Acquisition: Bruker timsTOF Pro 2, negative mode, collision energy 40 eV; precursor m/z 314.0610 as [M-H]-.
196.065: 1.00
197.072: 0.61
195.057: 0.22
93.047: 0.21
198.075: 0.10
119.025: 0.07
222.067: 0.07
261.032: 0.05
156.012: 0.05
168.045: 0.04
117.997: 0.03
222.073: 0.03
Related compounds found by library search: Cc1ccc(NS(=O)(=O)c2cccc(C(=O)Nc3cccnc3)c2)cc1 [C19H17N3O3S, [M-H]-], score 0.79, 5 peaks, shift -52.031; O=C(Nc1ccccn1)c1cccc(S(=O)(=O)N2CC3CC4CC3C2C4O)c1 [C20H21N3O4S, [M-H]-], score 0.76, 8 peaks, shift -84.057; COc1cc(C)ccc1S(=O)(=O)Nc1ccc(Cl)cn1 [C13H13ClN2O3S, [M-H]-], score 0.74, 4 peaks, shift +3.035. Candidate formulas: C15H13N3O3S (+1.6 ppm), C13H15FNO5P (+3.5 ppm), C13H10FN7S (-6.2 ppm); 62 CHNOPSFCl formulas within 10 ppm. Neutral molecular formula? C15H13N3O3S. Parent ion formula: C15H12N3O3S-. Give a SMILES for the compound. C#CCNS(=O)(=O)c1cccc(C(=O)Nc2ccncc2)c1.
